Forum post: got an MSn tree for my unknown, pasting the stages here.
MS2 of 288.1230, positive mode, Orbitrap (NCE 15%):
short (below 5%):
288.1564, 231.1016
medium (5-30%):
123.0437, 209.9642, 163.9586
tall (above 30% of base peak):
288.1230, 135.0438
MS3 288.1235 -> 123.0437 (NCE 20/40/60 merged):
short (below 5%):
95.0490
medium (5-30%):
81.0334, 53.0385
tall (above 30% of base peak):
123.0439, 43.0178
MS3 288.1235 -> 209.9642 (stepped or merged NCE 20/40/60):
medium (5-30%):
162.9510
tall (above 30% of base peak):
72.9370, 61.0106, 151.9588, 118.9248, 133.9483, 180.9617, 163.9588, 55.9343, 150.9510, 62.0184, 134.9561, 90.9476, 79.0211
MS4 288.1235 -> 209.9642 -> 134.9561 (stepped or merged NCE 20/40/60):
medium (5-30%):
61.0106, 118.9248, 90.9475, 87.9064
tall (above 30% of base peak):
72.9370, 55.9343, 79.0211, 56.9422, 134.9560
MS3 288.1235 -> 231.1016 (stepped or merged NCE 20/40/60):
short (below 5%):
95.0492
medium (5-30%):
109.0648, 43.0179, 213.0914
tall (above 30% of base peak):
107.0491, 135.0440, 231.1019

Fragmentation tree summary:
C16H18NO4+ -(C9H11NO2)-> C7H7O2+
C16H18NO4+ -(C2H3NO)-> C14H15O3+
Which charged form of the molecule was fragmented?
[M+H]+
What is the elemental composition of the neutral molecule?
C16H17NO4
Suggested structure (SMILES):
Cc1cc(C(=O)N(C)Cc2ccc(C(=O)O)cc2)c(C)o1
